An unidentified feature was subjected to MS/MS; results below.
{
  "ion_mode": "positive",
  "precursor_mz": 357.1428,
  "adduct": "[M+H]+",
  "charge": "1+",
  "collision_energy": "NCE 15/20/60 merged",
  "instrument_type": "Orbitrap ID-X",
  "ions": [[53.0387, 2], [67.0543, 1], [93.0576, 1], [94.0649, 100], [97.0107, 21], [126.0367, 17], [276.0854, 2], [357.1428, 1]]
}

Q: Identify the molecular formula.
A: C20H21FN2OS
Q: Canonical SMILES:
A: Cn1cccc1CN(Cc1cccs1)C(=O)CCc1ccccc1F
